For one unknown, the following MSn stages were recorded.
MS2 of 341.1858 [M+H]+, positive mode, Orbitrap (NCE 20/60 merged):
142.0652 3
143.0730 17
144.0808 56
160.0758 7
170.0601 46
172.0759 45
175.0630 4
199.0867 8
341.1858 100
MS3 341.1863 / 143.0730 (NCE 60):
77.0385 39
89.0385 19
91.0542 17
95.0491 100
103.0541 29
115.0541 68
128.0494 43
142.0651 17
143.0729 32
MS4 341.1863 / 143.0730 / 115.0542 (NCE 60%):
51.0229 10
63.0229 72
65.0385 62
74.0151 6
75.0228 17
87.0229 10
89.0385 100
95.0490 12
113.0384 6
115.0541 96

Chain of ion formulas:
C20H25N2O3+, minus C10H16NO3 gives C10H9N+, minus CH2N gives C9H7+
- Composition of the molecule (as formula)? C20H24N2O3
- In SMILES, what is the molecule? C(=O)(c1ccc2nc(C)ccc2c1)N1CC(C)OC2(CCOCC2)C1
